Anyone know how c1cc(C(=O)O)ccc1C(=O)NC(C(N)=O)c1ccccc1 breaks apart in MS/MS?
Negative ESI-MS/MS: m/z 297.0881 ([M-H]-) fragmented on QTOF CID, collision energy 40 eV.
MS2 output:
77.040   21.7 C6H5- / 77.045   5.5 / 105.035   2.0 C7H5O- / 116.052   2.5 C8H6N- / 118.041   2.4 C8H6O- / 119.038   17.7 C7H5NO- / 121.029   100.0 C7H5O2- / 132.044   2.9 C8H6NO- / 210.092   29.8 C14H12NO-
